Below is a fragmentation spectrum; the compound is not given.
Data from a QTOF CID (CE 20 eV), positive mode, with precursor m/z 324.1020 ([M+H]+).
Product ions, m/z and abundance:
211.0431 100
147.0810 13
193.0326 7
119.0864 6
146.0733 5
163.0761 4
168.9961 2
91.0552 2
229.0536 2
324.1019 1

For [M+H]+ the neutral molecule weighs 324.1020 - 1.0073 = 323.0947.
Entry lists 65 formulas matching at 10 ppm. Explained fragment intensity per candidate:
C13H15FN5O2P 0.0 ppm, 100%
C12H11F2N7O2 +1.5 ppm, 100%
C14H17N3O4S +2.3 ppm, 100%
C11H15F2N3O6 +5.7 ppm, 100%
Fragment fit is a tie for C14H17N3O4S and C12H11F2N7O2. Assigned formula C14H17N3O4S (+2.3 ppm, RDBE 8).
Reading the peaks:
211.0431 C10H11O3S+, loss of C4H7N3O
193.0326 C10H9O2S+, loss of C4H9N3O2
147.0810 C10H11O+, loss of C4H7N3O3S
119.0864 C9H11+, loss of C5H7N3O4S
Suggested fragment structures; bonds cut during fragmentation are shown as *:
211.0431 *S(=O)(=O)c1cccc2c1OC(C)(C)C2
147.0810 *c1cccc2c1OC(C)(C)C2
Matched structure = N-(5-ethyl-1,2,4-oxadiazol-3-yl)-2,2-dimethyl-2,3-dihydro-1-benzofuran-7-sulfonamide, C14H17N3O4S, CCc1nc(NS(=O)(=O)c2cccc3c2OC(C)(C)C3)no1
